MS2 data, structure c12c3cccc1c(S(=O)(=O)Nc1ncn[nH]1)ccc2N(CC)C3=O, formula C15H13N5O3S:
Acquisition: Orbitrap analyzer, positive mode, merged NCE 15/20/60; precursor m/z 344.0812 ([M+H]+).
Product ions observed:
260.038,1000
212.071,338
181.052,336
184.039,292
196.076,286
344.081,178
214.086,135
213.042,48
182.060,38
197.084,29
200.071,21
